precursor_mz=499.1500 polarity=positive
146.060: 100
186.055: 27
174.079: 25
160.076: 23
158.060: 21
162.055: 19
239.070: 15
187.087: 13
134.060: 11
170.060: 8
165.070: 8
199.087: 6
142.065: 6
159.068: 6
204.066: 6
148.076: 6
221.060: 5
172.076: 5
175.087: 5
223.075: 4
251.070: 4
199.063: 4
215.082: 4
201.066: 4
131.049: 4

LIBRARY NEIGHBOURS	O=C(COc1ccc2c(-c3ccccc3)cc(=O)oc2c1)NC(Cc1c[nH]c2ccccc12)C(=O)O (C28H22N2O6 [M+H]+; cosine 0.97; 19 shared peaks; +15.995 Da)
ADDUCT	[M+H]+
FORMULA	C28H22N2O7
CLASS	Neoflavones
SMILES	O=C(COc1ccc2c(-c3ccccc3)cc(=O)oc2c1)NC(Cc1c[nH]c2ccc(O)cc12)C(=O)O
NAME	EiM07-29406
INSTRUMENT	Orbitrap ID-X
COLLISION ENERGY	60% (normalized)
